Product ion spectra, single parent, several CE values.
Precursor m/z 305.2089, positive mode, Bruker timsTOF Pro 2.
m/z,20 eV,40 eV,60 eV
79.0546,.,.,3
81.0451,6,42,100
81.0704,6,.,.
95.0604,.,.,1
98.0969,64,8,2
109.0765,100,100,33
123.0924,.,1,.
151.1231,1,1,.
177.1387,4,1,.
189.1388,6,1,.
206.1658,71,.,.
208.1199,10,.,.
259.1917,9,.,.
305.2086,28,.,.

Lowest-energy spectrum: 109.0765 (C6H9N2+) on top. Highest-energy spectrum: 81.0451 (C4H5N2+) on top.
Selected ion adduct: [M+H]+. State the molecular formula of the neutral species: C15H24N6O. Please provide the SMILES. CCn1nccc1CNC1CCCCC1n1cc(CO)nn1.
